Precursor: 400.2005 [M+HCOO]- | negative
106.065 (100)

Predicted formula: C19H25N5O2
Annotated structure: Cc1ccc(CC(=O)NCC2CCC(=O)N(C)C2c2nccn2C)cn1
Which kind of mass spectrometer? Bruker timsTOF Pro 2
Collision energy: 60 eV
Collision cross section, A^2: 195.4
